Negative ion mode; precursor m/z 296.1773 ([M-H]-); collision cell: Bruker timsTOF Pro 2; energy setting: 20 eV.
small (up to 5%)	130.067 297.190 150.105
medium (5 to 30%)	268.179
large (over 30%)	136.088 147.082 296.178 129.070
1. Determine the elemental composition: C18H23N3O
2. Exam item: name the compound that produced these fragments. (1s,3s)-3-phenyl-3-({[2-(propan-2-yl)pyrimidin-4-yl]amino}methyl)cyclobutan-1-ol
3. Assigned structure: CC(C)c1nccc(NCC2(c3ccccc3)CC(O)C2)n1
